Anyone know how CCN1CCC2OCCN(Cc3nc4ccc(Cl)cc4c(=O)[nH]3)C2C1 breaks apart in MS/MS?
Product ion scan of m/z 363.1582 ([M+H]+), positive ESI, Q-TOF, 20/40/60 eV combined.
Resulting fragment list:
88.076 | 10;
96.081 | 23 [C6H10N+];
108.081 | 14 [C7H10N+];
110.097 | 7 [C7H12N+];
126.092 | 50 [C7H12NO+];
183.150 | 36 [C10H19N2O+];
318.102 | 11 [C16H17ClN3O2+];
363.159 | 100 [C18H24ClN4O2+]
CCS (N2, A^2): 183.7
